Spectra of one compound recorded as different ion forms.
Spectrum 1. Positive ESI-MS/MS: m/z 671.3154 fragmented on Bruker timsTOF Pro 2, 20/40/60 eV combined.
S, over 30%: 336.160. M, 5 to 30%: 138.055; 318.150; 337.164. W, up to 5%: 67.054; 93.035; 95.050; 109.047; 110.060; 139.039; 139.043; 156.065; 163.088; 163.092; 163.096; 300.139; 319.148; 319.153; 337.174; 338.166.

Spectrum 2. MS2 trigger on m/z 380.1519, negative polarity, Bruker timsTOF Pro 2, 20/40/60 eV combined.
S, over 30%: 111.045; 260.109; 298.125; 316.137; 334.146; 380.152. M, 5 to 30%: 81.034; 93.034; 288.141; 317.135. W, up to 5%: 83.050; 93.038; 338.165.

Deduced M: 335.1541 from 671.3154 as [2M+H]+, 335.1537 from 380.1519 as [M+HCOO]-.
1. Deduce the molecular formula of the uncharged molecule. C18H22FNO4
2. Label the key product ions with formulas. from the [2M+H]+ precursor, 336.160 C18H23FNO4+; 318.150 C18H21FNO3+; 139.039 C7H7O3+; 138.055 C7H8NO2+
3. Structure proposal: O=C(NC1CCC(c2cccc(F)c2)C1)C1=CC(O)C(O)C(O)C1
